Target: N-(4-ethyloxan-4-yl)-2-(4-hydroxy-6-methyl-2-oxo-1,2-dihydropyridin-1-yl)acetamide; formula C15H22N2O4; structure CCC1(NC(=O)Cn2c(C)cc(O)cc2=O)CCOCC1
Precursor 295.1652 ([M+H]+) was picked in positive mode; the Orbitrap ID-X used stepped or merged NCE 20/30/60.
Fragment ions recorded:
55.018 5
84.044 35
96.044 8
110.060 4
138.055 21
166.050 100
